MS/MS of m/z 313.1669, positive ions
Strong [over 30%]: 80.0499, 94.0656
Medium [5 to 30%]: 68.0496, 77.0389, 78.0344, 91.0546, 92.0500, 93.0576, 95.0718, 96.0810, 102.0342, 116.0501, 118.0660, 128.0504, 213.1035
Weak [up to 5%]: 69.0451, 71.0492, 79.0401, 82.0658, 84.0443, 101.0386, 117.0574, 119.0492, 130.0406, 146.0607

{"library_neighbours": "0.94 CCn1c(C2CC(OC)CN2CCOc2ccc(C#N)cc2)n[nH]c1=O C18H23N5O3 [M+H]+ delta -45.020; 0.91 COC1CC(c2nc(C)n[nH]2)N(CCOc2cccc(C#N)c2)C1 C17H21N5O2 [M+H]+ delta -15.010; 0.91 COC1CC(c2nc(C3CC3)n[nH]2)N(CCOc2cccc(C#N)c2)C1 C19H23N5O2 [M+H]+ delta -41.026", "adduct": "[M+H]+", "formula": "C17H20N4O2", "rdbe": "10", "smiles": "c1cnc(C2CC(OC)CN2CCOc2ccc(C#N)cc2)[nH]1", "instrument": "Bruker timsTOF Pro 2", "collision_energy": "60 eV", "ccs": "180.1"}
